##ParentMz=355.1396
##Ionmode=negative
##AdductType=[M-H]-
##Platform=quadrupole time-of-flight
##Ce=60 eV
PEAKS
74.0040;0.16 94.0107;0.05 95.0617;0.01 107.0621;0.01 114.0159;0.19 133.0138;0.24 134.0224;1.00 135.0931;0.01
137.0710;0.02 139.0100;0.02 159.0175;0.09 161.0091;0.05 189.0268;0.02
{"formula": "C16H19F3N4O2", "precursor_ion": "C16H18F3N4O2-", "fragments": "134.0224 C5H3F3N-, 114.0159 C5H2F2N-, 74.0040 C5N-", "groups": "amide, imidazole, trifluoromethyl", "smiles": "FC(F)(F)c1cc(C(=O)NCC2CCOC2c2nccn2CC)c[nH]1"}
